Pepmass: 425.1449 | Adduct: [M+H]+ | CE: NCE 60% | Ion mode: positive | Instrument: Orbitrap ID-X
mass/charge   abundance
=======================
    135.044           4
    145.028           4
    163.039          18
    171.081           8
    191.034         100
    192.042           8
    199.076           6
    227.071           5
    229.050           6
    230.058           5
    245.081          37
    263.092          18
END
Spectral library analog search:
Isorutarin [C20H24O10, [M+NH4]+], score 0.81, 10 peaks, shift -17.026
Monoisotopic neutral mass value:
424.1369
Formulas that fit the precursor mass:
C21H28O5S2 (-0.5 ppm), C13H23F2N8O2PS (+1.4 ppm), C20H24O10 (+1.6 ppm), C22H30ClO2PS (-3.9 ppm); 112 CHNOPSFCl formulas within 5 ppm
What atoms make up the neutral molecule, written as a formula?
C20H24O10
Note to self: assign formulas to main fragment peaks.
263.092 C14H15O5+, 245.081 C14H13O4+, 191.034 C10H7O4+
In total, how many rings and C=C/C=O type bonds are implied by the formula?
9
Ontology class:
Coumarins and derivatives / Coumarin glycosides
What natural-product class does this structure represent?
Shikimates and Phenylpropanoids > Coumarins > Furocoumarins
Structure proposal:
CC(C)(O)C1Cc2cc3ccc(=O)oc3c(OC3OC(CO)C(O)C(O)C3O)c2O1
Molecule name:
Rutarin
